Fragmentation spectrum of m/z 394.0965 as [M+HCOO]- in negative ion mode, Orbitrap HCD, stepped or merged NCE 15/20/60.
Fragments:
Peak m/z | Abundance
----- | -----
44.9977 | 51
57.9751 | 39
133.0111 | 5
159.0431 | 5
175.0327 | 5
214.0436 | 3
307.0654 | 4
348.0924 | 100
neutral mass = 349.0997
candidate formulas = C17H19NO5S (-0.3 ppm), C9H14F2N9O2P (+2.0 ppm), C14H17F2NO7 (+2.8 ppm), C18H15N5OS (-4.1 ppm); 45 CHNOPSFCl formulas within 5 ppm
formula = C18H15N5OS
smiles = O=C(NCc1c(-c2ccccc2)nc2sc(C)nn12)c1cccnc1
name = N-({2-METHYL-6-PHENYLIMIDAZO[2,1-B][1,3,4]THIADIAZOL-5-YL}METHYL)PYRIDINE-3-CARBOXAMIDE
